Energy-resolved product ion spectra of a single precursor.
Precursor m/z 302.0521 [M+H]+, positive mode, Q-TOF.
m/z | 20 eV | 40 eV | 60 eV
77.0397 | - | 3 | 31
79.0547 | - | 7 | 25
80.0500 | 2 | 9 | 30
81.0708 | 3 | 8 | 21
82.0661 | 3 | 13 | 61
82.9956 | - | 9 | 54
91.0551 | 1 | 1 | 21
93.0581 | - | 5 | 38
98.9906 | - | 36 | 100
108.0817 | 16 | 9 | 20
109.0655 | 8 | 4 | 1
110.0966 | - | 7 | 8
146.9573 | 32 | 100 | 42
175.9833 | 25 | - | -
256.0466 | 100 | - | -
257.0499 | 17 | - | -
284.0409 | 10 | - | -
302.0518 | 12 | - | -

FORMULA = C12H15NO4S2
SMILES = O=C(O)C1CC12CCN(S(=O)(=O)c1cccs1)CC2
NAME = 6-(thiophene-2-sulfonyl)-6-azaspiro[2.5]octane-1-carboxylic acid
